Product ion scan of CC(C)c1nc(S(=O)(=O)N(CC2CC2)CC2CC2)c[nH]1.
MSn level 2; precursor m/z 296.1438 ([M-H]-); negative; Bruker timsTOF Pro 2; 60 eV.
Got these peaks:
minor: 64.007. moderate: 65.015. major: 108.069 109.041 124.064.
CCS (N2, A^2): 170.7
